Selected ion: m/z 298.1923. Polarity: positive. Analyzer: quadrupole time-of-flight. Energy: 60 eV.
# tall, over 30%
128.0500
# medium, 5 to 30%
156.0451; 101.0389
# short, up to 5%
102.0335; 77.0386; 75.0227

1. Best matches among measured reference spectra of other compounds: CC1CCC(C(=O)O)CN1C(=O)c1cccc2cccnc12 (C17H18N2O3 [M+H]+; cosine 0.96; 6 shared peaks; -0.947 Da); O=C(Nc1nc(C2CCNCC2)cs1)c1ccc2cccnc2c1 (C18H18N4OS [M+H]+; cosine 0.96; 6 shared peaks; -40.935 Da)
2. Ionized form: [M+H]+
3. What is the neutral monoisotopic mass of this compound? 297.1841
4. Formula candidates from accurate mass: C15H24FN3O2 (-0.8 ppm), C18H23N3O (+3.1 ppm), C8H21F2N9O (+4.4 ppm); 14 CHNOPSFCl formulas within 10 ppm
5. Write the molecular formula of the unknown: C18H23N3O
6. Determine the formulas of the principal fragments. 156.0451 C10H6NO+, 128.0500 C9H6N+, 77.0386 C6H5+
7. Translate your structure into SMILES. CC(C)NC1CCCN(C(=O)c2ccc3cccnc3c2)C1
